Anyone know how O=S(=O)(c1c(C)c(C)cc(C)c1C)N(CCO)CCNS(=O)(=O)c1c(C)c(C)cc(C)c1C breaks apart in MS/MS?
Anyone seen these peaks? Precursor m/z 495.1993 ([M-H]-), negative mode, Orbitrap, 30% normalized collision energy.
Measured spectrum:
256.100 100 C12H18NO3S-
197.063 10
212.074 6
